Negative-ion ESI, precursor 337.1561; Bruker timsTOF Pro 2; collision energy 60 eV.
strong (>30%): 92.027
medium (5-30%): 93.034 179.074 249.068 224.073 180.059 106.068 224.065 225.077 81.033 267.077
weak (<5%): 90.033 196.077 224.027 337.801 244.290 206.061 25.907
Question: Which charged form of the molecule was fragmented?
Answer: [M-H]-
Question: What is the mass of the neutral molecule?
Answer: 338.1630
Question: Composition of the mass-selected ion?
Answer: C20H21N2O3-
Question: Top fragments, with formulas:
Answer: 179.074 C13H9N-; 93.034 C6H5O-; 92.027 C6H4O-
Question: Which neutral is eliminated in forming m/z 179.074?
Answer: C7H12NO3
Question: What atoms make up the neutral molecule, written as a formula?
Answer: C20H22N2O3
Question: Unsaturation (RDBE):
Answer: 11
Question: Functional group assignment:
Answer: amide, benzene ring
Question: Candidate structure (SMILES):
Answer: Cc1c(NC(=O)c2cccc(OC3CCCC3)c2)cccc1C(N)=O
Question: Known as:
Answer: 3-[3-(cyclopentyloxy)benzamido]-2-methylbenzamide
